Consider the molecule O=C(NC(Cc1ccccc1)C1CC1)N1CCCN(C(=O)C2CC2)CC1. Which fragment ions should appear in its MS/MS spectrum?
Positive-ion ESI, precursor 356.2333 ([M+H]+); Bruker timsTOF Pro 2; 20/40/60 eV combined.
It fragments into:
91.055 <0.76>; 101.108 <0.32>; 127.087 <0.50>; 145.102 <0.22>; 169.134 <1.00>; 195.114 <0.40>; 212.140 <0.84>; 356.234 <0.28>
